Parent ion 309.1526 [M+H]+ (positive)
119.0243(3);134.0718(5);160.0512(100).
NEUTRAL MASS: 308.1449
CANDIDATE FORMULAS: C15H18F2N4O (+1.5 ppm), C11H25N4O2PS (+5.6 ppm), C16H27Cl2F (-6.7 ppm); 27 CHNOPSFCl formulas within 10 ppm
FORMULA: C15H18F2N4O
FRAGMENTS: 160.0512 C8H6N3O+, 134.0718 C7H8N3+
SMILES: O=C(NCCC1CCC(F)(F)C1)Nc1ccc2nccn2c1
NAME: 3-[2-(3,3-difluorocyclopentyl)ethyl]-1-{imidazo[1,2-a]pyridin-6-yl}urea
INSTRUMENT: Bruker timsTOF Pro 2
COLLISION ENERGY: 40 eV
CCS: 177.8
